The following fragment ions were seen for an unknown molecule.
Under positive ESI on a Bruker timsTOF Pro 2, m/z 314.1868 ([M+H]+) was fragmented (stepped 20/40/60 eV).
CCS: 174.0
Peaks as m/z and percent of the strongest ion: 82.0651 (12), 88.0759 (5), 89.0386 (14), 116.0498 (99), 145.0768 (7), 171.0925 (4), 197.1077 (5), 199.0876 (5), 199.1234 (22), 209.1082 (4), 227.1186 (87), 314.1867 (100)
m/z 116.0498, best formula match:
C8H6N+
Determine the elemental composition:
C18H23N3O2
Determine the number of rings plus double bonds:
9
Predicted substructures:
amide; tertiary amine; nitrile; benzene ring; piperidine; morpholine
Structure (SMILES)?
C1(C(=O)N2CCOCC2)CCN(Cc2ccccc2C#N)CC1
